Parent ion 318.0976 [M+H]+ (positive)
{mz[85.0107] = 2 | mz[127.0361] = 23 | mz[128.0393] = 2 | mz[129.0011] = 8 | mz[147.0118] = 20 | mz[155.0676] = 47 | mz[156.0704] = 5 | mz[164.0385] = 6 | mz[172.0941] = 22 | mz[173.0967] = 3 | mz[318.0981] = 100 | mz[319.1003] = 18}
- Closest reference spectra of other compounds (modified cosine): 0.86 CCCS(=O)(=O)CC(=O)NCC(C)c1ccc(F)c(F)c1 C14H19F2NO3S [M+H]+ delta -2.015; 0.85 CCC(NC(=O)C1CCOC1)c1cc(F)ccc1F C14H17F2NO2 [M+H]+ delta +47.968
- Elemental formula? C14H17F2NO3S
- Assign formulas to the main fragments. 172.0941 C9H12F2N+, 155.0676 C9H9F2+, 127.0361 C7H5F2+
- Detected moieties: amide, sulfone, benzene ring, aryl fluoride
- Candidate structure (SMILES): CC(CNC(=O)C1CCS(=O)(=O)C1)c1ccc(F)cc1F
- So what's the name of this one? N-[2-(2,4-difluorophenyl)propyl]-1,1-dioxo-1lambda6-thiolane-3-carboxamide
- Which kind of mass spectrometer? Bruker timsTOF Pro 2
- Which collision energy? 20 eV
- Collision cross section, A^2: 168.1
